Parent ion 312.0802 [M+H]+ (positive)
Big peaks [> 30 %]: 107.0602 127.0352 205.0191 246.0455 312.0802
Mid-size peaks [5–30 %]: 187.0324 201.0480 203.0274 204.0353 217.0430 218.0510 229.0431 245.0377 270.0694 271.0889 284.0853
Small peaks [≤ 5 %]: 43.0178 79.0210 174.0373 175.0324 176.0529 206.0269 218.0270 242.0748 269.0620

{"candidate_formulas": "C16H13N3O2S (+0.2 ppm), C6H17ClF2N5O3P (+1.2 ppm), C15H15ClFNO3 (+1.5 ppm); 28 CHNOPSFCl formulas within 5 ppm", "formula": "C16H13N3O2S", "rdbe": "12", "smiles": "c1ccn(-n2c(C)nc3scc(-c4ccc(C)o4)c3c2=O)c1", "instrument": "Orbitrap ID-X", "collision_energy": "NCE 30"}
